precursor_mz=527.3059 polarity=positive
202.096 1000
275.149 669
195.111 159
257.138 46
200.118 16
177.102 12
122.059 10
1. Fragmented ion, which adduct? [2M+Na]+
2. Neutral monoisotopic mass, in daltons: 252.1586
3. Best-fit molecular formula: C12H20N4O2
4. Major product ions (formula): 275.149 C12H20N4NaO2+, 257.138 C12H18N4NaO+, 202.096 C9H13N3NaO+, 195.111 C8H16N2NaO2+
5. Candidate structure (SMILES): CNC(=O)CC1(O)CCCN(Cc2cc[nH]n2)C1
6. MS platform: Bruker timsTOF Pro 2
7. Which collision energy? 60 eV
8. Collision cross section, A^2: 216.4
